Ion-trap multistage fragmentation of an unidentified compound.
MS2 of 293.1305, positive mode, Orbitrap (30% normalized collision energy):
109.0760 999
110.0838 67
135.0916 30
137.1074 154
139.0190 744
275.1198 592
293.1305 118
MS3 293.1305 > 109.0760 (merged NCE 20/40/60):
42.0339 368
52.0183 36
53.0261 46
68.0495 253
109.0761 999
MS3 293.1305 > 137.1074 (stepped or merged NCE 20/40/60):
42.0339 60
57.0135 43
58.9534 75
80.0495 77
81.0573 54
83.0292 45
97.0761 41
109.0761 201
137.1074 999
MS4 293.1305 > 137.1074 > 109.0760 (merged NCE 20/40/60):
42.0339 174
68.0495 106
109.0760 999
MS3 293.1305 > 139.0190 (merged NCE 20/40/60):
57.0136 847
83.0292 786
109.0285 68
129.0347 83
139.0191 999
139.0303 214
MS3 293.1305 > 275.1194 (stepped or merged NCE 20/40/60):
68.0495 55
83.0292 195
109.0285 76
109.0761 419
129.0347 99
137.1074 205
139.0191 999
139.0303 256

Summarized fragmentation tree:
C15H18FN2O3+ -(C9H9FO3)-> C6H9N2+
C15H18FN2O3+ -(C7H5FO3)-> C8H13N2+ -(C2H4)-> C6H9N2+
C15H18FN2O3+ -(C8H14N2O)-> C7H4FO2+
C15H18FN2O3+ -(H2O)-> C15H16FN2O2+
{"adduct": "[M+H]+", "formula": "C15H17FN2O3", "class": "Benzenoids > Benzene and substituted derivatives > Benzoic acids and derivatives", "smiles": "Cc1n[nH]c(C)c1CCCOc1cc(C(=O)O)ccc1F", "name": "Acoramidis"}
